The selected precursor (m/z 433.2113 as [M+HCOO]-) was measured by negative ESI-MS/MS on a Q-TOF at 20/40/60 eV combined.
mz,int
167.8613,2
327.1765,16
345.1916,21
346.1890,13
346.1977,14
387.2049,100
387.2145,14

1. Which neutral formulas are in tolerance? C17H35ClF2N2OS (+1.1 ppm), C16H35F2N2O2PS (+1.6 ppm), C13H34ClN6O3P (+3.2 ppm), C17H32N4O4S (-3.4 ppm), C20H28N4O4 (+5.3 ppm); 68 CHNOPSFCl formulas within 10 ppm
2. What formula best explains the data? C20H28N4O4
3. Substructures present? amide, alcohol, tertiary amine, benzene ring, piperidine, pyrrolidine
4. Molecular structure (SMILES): O=C(C)N1CC(O)CC1C(=O)NC1CCN(CC(=O)Nc2ccccc2)CC1
5. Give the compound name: (2R,4R)-1-acetyl-4-hydroxy-N-{1-[(phenylcarbamoyl)methyl]piperidin-4-yl}pyrrolidine-2-carboxamide
